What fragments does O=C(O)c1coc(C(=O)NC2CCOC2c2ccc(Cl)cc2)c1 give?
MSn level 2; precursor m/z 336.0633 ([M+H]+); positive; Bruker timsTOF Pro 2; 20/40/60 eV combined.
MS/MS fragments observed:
intense [above 30% of base peak]:
125.016 [C7H6Cl+] 139.003 [C6H3O4+] 163.031 [C10H8Cl+] 181.042 [C10H10ClO+] 318.054 [C16H13ClNO4+]
moderate [5-30%]:
92.998 [C5HO2+] 120.993 [C6HO3+] 127.055 [C10H7+] 128.062 [C10H8+] 156.030 [C6H6NO4+] 206.037 [C11H9ClNO+] 306.054 [C15H13ClNO4+]
Collision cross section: 181.6
